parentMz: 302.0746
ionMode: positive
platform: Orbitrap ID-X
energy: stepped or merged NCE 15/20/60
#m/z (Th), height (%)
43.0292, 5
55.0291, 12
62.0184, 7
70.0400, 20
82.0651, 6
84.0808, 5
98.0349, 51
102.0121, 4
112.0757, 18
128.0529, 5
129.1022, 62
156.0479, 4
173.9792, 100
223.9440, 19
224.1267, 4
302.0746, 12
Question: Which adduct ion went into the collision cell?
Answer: [M+H]+
Question: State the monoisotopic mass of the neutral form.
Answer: 301.0667
Question: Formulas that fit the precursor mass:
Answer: C7H16FN5O3S2 (-1.8 ppm), C10H15N5O2S2 (+2.0 ppm), C8H17FN3O4PS (+3.9 ppm), C9H20ClN3O2S2 (-4.1 ppm), C20H12ClN (+5.0 ppm); 26 CHNOPSFCl formulas within 5 ppm
Question: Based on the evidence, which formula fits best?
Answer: C10H15N5O2S2
Question: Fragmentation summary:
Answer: 173.9792 C4H4N3OS2+, 156.0479 C7H10NOS+, 129.1022 C6H13N2O+, 128.0529 C6H10NS+, 112.0757 C6H10NO+, 102.0121 C2H4N3S+, 84.0808 C5H10N+, 82.0651 C5H8N+
Question: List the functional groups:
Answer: amide, thioether, piperidine
Question: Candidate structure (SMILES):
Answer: NC(=O)C1CCN(C(=O)CSc2nnc(N)s2)CC1
